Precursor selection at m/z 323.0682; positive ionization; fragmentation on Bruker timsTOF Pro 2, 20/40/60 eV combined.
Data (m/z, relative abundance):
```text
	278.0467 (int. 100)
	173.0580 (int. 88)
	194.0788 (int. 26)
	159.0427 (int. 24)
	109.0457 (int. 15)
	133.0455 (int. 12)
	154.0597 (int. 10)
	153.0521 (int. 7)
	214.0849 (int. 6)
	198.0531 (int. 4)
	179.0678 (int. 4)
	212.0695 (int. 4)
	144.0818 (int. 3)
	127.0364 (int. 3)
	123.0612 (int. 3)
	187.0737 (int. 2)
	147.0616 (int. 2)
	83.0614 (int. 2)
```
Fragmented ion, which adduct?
[M+H]+
For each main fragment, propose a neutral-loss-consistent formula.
278.0467 C11H11F3NO2S+; 159.0427 C8H6F3+
Peak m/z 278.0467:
C11H11F3NO2S+
What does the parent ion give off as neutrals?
CH3NO (formamide (or NH3 + CO)) to 278.0467
Elemental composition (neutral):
C12H13F3N2O3S
What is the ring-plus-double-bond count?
6
functional_groups:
amide, sulfonamide, benzene ring, trifluoromethyl
Compound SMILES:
c1c(C(F)(F)F)ccc(S(=O)(=O)NC2(C(N)=O)CC2)c1C
